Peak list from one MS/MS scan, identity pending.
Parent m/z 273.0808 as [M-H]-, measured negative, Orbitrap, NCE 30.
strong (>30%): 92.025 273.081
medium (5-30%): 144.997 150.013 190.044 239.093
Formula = C13H14N4OS
Groups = amide, imidazole, thiazole
Smiles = c1(-c2nc(C(=O)N(CC=C)C3CC3)cs2)cnc[nH]1
